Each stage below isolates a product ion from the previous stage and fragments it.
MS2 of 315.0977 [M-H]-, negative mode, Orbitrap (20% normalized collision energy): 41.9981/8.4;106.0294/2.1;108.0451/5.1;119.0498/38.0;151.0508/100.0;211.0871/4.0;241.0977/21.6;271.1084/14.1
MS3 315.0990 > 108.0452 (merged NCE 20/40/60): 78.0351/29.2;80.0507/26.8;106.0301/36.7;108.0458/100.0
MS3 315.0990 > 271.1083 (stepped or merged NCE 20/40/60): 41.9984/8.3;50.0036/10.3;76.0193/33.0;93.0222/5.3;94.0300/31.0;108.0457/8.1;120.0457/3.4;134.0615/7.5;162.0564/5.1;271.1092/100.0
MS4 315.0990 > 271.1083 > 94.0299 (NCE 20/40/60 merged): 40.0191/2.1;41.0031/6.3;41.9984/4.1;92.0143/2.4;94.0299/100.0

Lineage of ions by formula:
C16H15N2O5- -(C10H9NO4)-> C6H6NO-
C16H15N2O5- -(CO2)-> C15H15N2O3- -(C10H11NO2)-> C5H4NO-
FORMULA	C16H16N2O5
SMILES	COc1ccc(C(=O)NCc2ccc(OC)c(C(=O)O)c2)cn1
